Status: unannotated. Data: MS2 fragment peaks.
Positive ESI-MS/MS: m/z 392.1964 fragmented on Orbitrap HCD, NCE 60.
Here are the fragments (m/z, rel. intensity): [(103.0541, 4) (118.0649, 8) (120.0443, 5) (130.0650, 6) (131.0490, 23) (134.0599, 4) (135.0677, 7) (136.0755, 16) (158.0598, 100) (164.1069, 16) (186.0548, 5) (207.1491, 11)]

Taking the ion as [M+H]+, the neutral mass is 392.1964 - 1.0073 = 391.1891 Da.
Searched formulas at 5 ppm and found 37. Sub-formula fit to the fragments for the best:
C18H26ClN7O +1.0 ppm, 100%
C23H25N3O3 -1.2 ppm, 100%
C17H26N7O2P +1.4 ppm, 100%
C16H22FN9O2 +2.7 ppm, 100%
Coverage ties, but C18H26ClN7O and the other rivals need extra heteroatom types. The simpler C23H25N3O3 is right (-1.2 ppm; RDBE 13).
Working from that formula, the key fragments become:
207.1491 C12H19N2O+, loss of C11H7NO2
164.1069 C10H14NO+, loss of C13H12N2O2
158.0598 C10H8NO+, loss of C13H18N2O2
136.0755 C8H10NO+, loss of C15H16N2O2
131.0490 C9H7O+, loss of C14H19N3O2
Fragment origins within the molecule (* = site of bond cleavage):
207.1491 *N1CCN(c2ccccc2OCC)CC1
158.0598 *Cc1cc2ccccc2c(=O)[nH]1
136.0755 *N(*)c1ccccc1OCC
Our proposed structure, C1CN(C(=O)Cc2cc3ccccc3c(=O)[nH]2)CCN1c1ccccc1OCC, matches the formula C23H25N3O3.
